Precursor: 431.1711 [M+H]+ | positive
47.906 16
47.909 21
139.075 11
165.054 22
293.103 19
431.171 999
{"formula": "C24H22N4O4", "precursor_ion": "C24H23N4O4+", "smiles": "COc1ccc(C(=O)Nc2ccc(-n3c(C)nc4ncccc4c3=O)cc2C)cc1OC", "instrument": "Orbitrap ID-X", "collision_energy": "20% (normalized)"}
